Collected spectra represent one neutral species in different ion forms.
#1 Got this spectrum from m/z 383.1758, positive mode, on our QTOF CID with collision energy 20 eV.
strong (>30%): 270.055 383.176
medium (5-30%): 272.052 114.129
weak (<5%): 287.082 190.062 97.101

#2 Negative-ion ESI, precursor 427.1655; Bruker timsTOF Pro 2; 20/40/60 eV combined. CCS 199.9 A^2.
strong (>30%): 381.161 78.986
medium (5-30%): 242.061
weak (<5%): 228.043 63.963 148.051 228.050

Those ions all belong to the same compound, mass 382.1685 from 383.1758 as [M+H]+, 382.1673 from 427.1655 as [M+HCOO]-.
formula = C17H26N4O4S
fragments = from the [M+H]+ precursor, 287.082 C10H15N4O4S+; 270.055 C10H12N3O4S+; 114.129 C7H16N+
smiles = N1(S(C)(=O)=O)CCc2c(ncn(CC(=O)NC3CCCCC3C)c2=O)C1
